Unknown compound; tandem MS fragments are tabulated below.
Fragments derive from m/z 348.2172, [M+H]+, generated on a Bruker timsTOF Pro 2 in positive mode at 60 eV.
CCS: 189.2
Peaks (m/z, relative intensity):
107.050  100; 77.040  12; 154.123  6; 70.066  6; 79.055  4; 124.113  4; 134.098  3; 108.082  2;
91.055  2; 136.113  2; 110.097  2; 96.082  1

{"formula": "C20H29NO4", "smiles": "CC(C)Oc1ccc(CC(=O)N2CCCC2C2COCCC2O)cc1", "name": "1-[2-(4-hydroxyoxan-3-yl)pyrrolidin-1-yl]-2-[4-(propan-2-yloxy)phenyl]ethan-1-one"}
